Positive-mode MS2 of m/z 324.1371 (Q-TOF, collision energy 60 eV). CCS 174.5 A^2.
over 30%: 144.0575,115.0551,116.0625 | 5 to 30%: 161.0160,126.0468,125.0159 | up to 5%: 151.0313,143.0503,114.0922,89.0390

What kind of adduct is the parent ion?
[M+H]+
Proposed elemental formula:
C17H22ClNO3
Propose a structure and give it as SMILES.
Clc1cccc(C2CC2C(=O)N2CCOC(C)(COC)C2)c1
Give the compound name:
rac-4-[(1R,2R)-2-(3-chlorophenyl)cyclopropanecarbonyl]-2-(methoxymethyl)-2-methylmorpholine
